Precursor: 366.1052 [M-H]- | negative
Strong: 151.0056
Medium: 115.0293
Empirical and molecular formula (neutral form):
C17H22ClN3O2S
Inferred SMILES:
CCCCCCNC(=O)CC1SC(Nc2ccc(Cl)cc2)=NC1=O
Which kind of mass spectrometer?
Orbitrap ID-X
CE:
60% (normalized)
